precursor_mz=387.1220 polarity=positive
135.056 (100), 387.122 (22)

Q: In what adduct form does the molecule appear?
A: [M+H]+
Q: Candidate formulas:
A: C14H24F2N2O4S2 (+0.4 ppm), C24H18O5 (-1.8 ppm), C15H17F3N6OS (+2.7 ppm), C18H24FO4PS (+7.8 ppm), C9H22ClF3N6O3S (+8.4 ppm); 150 CHNOPSFCl formulas within 10 ppm
Q: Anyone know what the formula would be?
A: C15H17F3N6OS
Q: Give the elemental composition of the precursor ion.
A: C15H18F3N6OS+
Q: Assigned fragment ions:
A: 135.056 C7H7N2O+
Q: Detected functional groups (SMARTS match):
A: amide, pyridine, trifluoromethyl
Q: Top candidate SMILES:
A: CNc1ccc(C(=O)N2CCCN(c3nnc(C(F)(F)F)s3)CC2)cn1
Q: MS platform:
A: Bruker timsTOF Pro 2
Q: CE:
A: 20 eV
Q: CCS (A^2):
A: 177.3
